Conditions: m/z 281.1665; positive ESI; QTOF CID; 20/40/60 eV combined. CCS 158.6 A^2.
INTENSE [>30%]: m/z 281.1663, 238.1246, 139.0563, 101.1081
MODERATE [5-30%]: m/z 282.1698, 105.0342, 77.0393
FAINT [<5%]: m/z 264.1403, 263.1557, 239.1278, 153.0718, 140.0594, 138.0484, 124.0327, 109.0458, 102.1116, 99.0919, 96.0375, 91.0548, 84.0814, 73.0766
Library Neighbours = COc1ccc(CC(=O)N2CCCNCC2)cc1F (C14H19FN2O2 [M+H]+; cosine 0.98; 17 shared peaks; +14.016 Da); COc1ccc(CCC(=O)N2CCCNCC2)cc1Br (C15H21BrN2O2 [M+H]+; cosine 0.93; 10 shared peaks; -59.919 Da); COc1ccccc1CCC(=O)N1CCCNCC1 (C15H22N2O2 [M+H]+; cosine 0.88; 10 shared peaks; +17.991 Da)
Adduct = [M+H]+
Formula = C15H21FN2O2
Groups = amide, methoxy, secondary amine, benzene ring, aryl fluoride
Smiles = COc1ccc(CCC(=O)N2CCCNCC2)cc1F
